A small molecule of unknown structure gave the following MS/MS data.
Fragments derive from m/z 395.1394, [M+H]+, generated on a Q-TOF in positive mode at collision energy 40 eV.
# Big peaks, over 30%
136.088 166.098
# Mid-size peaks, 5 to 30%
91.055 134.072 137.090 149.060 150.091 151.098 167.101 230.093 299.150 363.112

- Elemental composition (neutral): C17H22N4O5S
- Structure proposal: COCc1nc2n(n1)CCCC2NS(=O)(=O)c1ccc2c(c1)OCCCO2
